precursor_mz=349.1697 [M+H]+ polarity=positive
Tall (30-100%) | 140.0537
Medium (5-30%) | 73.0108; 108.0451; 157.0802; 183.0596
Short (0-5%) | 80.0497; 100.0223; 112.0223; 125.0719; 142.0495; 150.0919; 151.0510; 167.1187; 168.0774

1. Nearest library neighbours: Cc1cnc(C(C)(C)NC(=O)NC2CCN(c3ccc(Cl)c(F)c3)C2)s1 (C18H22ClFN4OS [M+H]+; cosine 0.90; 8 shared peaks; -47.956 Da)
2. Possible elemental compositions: C11H23F3N4O5 (+1.1 ppm), C17H24N4O2S (+1.2 ppm), C10H27ClFN6O2P (+5.3 ppm), C24H25Cl (-5.9 ppm), C9H25FN6O5S (+9.5 ppm); 57 CHNOPSFCl formulas within 10 ppm
3. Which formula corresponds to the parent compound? C17H24N4O2S
4. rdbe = 8
5. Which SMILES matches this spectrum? O=C(NCc1cccnc1OC(C)C)NC(C)(C)c1ncc(C)s1
6. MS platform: Bruker timsTOF Pro 2
7. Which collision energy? stepped 20/40/60 eV
8. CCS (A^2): 184.0
